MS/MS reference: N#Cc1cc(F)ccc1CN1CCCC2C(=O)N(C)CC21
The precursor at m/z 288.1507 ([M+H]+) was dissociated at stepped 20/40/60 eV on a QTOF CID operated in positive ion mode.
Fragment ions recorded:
strong (>30%): 134.0404 288.1512
medium (5-30%): 107.0294 110.0601 138.0916
weak (<5%): 83.0293 96.0446 96.0808 97.0522 98.0602 136.0547 153.1024
Collision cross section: 162.5
